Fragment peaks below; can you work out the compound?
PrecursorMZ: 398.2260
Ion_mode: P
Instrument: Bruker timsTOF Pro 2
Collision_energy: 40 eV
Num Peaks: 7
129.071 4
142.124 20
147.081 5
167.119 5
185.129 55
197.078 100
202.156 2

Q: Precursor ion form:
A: [M+H]+
Q: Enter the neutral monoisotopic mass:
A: 397.2177
Q: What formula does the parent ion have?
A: C20H30F2N3O3+
Q: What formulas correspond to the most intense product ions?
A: 197.078 C11H11F2O+; 185.129 C9H17N2O2+; 142.124 C8H16NO+
Q: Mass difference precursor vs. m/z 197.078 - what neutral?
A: C9H19N3O2
Q: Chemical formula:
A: C20H29F2N3O3
Q: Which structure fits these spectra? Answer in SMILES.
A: N1(CCO)CCC(CNC(=O)NC2CCCc3cc(OC(F)F)ccc32)CC1
